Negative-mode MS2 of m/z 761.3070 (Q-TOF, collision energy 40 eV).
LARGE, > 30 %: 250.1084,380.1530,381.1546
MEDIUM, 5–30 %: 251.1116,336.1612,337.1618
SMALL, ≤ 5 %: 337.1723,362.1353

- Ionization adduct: [2M-H]-
- What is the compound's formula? C22H23NO5
- Fragment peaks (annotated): 380.1530 C22H22NO5-; 336.1612 C21H22NO3-; 250.1084 C13H16NO4-
- Structure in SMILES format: c1c2c(cc(OC)c1OC)C(CC(=O)O)N(C(=O)C1Cc3ccccc31)CC2
